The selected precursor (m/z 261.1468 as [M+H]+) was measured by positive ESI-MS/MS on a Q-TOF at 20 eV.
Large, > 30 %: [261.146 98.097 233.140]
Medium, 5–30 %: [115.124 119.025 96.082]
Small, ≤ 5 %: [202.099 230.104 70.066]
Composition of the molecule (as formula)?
C12H16N6O
Substructures:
amide; tertiary amine; pyridine; piperidine
What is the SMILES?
CN1CCC(NC(=O)c2ccc3[nH]nnc3n2)CC1
